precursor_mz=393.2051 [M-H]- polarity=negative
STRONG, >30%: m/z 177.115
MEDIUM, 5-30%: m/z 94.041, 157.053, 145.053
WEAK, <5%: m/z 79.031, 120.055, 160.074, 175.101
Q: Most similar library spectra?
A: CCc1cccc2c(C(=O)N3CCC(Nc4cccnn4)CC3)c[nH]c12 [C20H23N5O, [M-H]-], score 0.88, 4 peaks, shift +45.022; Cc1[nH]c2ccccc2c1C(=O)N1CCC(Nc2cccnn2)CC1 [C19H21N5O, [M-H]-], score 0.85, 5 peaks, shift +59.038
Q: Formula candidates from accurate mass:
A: C21H26N6O2 (+1.7 ppm), C20H30F4O3 (-1.9 ppm), C21H34N2OS2 (+2.8 ppm), C26H26N4 (-8.5 ppm); 66 CHNOPSFCl formulas within 10 ppm
Q: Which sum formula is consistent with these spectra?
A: C21H26N6O2
Q: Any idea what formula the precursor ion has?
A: C21H25N6O2-
Q: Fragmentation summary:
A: 177.115 C9H13N4-; 157.053 C8H5N4-; 94.041 C4H4N3-
Q: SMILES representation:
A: COc1cccc2[nH]cc(CCNC(=O)N3CCC(Nc4cccnn4)CC3)c12
Q: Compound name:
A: N-[2-(4-methoxy-1H-indol-3-yl)ethyl]-4-[(pyridazin-3-yl)amino]piperidine-1-carboxamide
Q: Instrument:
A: Bruker timsTOF Pro 2
Q: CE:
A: 40 eV
Q: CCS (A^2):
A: 205.8
